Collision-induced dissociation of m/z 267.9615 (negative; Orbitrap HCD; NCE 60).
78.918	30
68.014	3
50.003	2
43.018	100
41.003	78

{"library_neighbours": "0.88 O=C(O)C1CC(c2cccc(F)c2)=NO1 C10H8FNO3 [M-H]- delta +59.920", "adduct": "[M-H]-", "neutral_mass": "268.9688", "formula": "C10H8BrNO3", "precursor_ion": "C10H7BrNO3-", "fragments": "78.918 Br-, 43.018 C2H3O-, 41.003 C2HO-", "diagnostic_ions": "78.918 = bromide", "rdbe": "7", "smiles": "C(=O)(O)C1CC(c2cccc(Br)c2)=NO1"}
